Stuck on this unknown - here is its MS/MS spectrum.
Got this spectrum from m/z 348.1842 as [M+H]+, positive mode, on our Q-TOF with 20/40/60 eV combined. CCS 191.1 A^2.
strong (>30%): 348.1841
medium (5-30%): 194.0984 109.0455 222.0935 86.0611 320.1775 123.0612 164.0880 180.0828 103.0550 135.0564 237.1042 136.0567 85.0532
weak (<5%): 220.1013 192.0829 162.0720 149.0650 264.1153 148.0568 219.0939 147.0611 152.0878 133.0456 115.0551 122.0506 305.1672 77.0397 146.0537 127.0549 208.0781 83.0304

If [M+H]+ is correct, the neutral compound is 348.1842 - 1.0073 = 347.1769 Da.
For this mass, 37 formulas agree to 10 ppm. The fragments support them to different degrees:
C17H22FN5O2 +3.4 ppm, 95%
C12H23ClFN9 +5.8 ppm, 80%
C12H25N7O3S +8.5 ppm, 79%
Note: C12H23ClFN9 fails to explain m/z 86.0611, but C17H22FN5O2 accounts for it as C4H8NO+.
Record: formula C17H22FN5O2; mass accuracy +3.4 ppm; RDBE 9; chosen by fragment support.
Subformula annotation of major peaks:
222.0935 C12H13FNO2+, loss of C5H10N4
194.0984 C11H13FNO+, loss of C6H10N4O
123.0612 C8H8F+, loss of C9H15N5O2
109.0455 C7H6F+, loss of C10H17N5O2; fluorobenzyl
86.0611 C4H8NO+, loss of C13H15FN4O
Putative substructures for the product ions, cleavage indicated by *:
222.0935 *CC(=O)N1CCOC(c2ccc(F)cc2)C1
123.0612 *CC(*)c1ccc(F)cc1
109.0455 *C(*)c1ccc(F)cc1
86.0611 *C1CN(*)CCO1
Final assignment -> 2-(5-tert-butyl-1H-1,2,3,4-tetrazol-1-yl)-1-[2-(4-fluorophenyl)morpholin-4-yl]ethan-1-one, C17H22FN5O2, CC(C)(C)c1nnnn1CC(=O)N1CCOC(c2ccc(F)cc2)C1
